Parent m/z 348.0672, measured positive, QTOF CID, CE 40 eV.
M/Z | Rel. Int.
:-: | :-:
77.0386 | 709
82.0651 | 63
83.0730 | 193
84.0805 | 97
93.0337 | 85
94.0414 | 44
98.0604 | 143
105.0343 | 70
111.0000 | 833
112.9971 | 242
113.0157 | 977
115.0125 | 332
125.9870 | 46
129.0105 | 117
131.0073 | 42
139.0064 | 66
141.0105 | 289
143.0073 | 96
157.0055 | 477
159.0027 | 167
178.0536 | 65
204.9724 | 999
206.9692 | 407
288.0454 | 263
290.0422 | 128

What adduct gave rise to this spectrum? [M+H]+. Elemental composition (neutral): C14H18ClNO5S. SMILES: COC(=O)C1CCCCN1S(=O)(=O)c1cc(Cl)ccc1OC.
